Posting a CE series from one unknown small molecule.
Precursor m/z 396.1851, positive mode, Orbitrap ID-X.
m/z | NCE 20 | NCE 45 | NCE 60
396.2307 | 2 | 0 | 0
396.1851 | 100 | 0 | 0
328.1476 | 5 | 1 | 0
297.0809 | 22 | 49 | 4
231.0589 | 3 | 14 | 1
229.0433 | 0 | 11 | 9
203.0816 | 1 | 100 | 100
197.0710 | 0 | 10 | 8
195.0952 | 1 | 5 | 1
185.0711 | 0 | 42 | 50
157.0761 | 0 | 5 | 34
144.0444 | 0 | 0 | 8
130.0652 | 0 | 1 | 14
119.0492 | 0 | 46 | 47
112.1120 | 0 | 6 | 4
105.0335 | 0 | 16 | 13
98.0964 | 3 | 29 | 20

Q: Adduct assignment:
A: [M+H]+
Q: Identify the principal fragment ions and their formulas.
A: 297.0809 C15H13N4OS+, 231.0589 C12H11N2OS+, 229.0433 C12H9N2OS+, 185.0711 C11H9N2O+, 157.0761 C10H9N2+, 119.0492 C8H7O+, 105.0335 C7H5O+, 98.0964 C6H12N+
Q: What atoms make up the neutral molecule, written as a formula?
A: C21H25N5OS
Q: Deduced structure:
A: CC1CCCN(Cc2csc(NC(=O)c3cccc(Cn4ccnc4)c3)n2)C1
